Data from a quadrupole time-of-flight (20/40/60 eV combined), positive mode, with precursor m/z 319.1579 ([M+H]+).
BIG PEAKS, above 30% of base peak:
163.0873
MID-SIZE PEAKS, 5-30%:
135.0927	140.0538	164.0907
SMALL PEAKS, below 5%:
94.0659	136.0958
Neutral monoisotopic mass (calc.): 318.1514. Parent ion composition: C16H23N4OS+. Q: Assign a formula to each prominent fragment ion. 163.0873 C9H11N2O+, 140.0538 C7H10NS+, 135.0927 C8H11N2+. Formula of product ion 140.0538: C7H10NS+. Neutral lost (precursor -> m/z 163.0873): C7H12N2S. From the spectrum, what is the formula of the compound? C16H22N4OS. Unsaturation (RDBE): 8. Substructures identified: urea; pyridine; thiazole. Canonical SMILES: s1cc(C)nc1C(CC)NC(=O)Nc1c(C)cc(C)nc1C.
